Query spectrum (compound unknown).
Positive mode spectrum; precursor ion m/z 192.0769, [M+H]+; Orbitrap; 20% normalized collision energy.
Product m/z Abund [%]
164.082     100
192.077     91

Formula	C9H9N3O2
Smiles	Cc1nn(C)c2nc(C(=O)O)ccc12
